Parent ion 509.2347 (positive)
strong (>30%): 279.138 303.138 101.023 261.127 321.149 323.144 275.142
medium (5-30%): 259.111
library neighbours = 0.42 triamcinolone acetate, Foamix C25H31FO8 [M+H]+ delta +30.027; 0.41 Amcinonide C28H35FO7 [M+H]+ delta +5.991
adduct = [M+H]+
candidate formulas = C27H34F2O7 (+0.3 ppm), C17H32F4N6O7 (+1.1 ppm), C20H37ClF4N4O2S (+2.4 ppm), C19H32F3N8O3P (-2.5 ppm), C23H28N10O4 (-4.1 ppm); 153 CHNOPSFCl formulas within 5 ppm
formula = C27H34F2O7
fragments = 101.023 C4H5O3+
class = Steroids and steroid derivatives / Pregnane steroids
groups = ester, ketone, alcohol, steroid-type tetracycle
smiles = CCCC(=O)OC1(C(=O)COC(C)=O)CCC2C3CC(F)C4=CC(=O)C=CC4(C)C3(F)C(O)CC21C
name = difluprednate
instrument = Orbitrap ID-X
collision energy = NCE 15%
